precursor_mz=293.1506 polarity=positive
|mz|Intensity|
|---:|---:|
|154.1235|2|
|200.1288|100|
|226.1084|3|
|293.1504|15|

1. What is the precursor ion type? [M+H]+
2. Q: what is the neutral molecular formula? C15H20N2O4
3. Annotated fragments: 226.1084 C11H16NO4+, 200.1288 C10H18NO3+
4. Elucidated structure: O=C(O)C1CCC(C2CCN(C(=O)c3ccc[nH]3)CC2)O1
5. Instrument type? Bruker timsTOF Pro 2
6. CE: 20 eV
7. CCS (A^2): 161.6
